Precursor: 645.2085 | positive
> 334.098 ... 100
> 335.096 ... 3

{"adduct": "[2M+Na]+", "neutral_mass": "311.1092", "formula": "C17H17N3OS", "fragments": "334.098 C17H17N3NaOS+", "rdbe": "11", "instrument": "Bruker timsTOF Pro 2", "collision_energy": "20/40/60 eV combined", "ccs": "265.5"}
